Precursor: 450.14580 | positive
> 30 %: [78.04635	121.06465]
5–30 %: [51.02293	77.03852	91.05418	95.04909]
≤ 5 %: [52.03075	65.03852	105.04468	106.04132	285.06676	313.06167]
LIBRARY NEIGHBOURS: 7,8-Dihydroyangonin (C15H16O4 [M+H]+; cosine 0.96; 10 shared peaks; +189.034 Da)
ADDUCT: [M+H]+
NEUTRAL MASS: 449.1385
CANDIDATE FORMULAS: C22H22F3N3O2S (+0.1 ppm), C19H29ClFN3O2S2 (+2.6 ppm), C22H25F2N3OS2 (-4.9 ppm); 122 CHNOPSFCl formulas within 5 ppm
FORMULA: C22H22F3N3O2S
PRECURSOR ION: C22H23F3N3O2S+
DIAGNOSTIC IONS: 121.06465 = methoxybenzyl, 91.05418 = benzyl/tropylium, 77.03852 = phenyl
SMILES: COc1ccc(CNC(=O)CSc2nc3c(c(C(F)(F)F)c2C#N)CCCCC3)cc1
INSTRUMENT: Orbitrap ID-X, MSn scans merged into one pseudo-MS2
COLLISION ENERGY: stepped or merged NCE 15/20/40/60
